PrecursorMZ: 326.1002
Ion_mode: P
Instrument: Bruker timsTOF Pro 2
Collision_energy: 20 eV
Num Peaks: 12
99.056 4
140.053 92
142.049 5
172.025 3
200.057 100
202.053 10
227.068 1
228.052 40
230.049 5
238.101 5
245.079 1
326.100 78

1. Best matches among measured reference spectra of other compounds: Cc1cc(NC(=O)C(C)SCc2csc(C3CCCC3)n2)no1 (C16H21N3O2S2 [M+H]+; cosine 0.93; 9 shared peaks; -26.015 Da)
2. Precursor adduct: [M+H]+
3. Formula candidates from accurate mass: C8H16ClF4N5O2 (+0.2 ppm), C8H17Cl2N9O (-1.2 ppm), C14H19N3O2S2 (+3.2 ppm), C19H19NS2 (-9.1 ppm); 63 CHNOPSFCl formulas within 10 ppm
4. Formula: C14H19N3O2S2
5. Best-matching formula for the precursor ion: C14H20N3O2S2+
6. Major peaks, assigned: 228.052 C10H14NOS2+; 200.057 C9H14NS2+; 172.025 C7H10NS2+; 140.053 C7H10NS+; 99.056 C4H7N2O+
7. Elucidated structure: Cc1cc(NC(=O)C(C)SCc2csc(C(C)C)n2)on1
